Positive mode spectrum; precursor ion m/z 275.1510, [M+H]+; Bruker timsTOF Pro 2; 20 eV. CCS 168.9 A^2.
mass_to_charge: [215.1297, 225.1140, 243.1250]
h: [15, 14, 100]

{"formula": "C14H18N4O2", "fragments": "243.1250 C13H15N4O+; 225.1140 C13H13N4+; 215.1297 C12H15N4+", "groups": "amide; methoxy; benzene ring", "smiles": "c1(NC(=O)C(C)(OC)c2ccccc2)nc(C)n(C)n1"}
